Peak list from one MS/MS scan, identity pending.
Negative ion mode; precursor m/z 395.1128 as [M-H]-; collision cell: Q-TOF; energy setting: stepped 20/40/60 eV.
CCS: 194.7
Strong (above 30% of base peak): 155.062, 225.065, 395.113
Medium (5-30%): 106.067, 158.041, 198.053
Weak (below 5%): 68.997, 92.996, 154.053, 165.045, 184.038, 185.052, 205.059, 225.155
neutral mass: 396.1198
precursor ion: C21H14F3N4O-
fragments: 225.065 C11H8F3N2-; 155.062 C10H7N2-
formula: C21H15F3N4O
rdbe: 15
groups: amide; benzene ring; pyridine; pyrazole; trifluoromethyl
smiles: Cc1ccccc1-n1ncc(C(=O)Nc2ccc3ncccc3c2)c1C(F)(F)F
